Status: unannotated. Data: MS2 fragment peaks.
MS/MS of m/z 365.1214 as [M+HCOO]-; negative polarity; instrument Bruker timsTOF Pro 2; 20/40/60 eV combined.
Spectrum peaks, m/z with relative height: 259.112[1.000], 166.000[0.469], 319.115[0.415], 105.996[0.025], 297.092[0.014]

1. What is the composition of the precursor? C14H25N2O5S2-
2. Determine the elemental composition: C13H24N2O3S2
3. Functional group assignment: amide, sulfonamide, thioether
4. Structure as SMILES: O=C(NCCS(=O)(=O)N1CCSCC1)C1CCCCC1
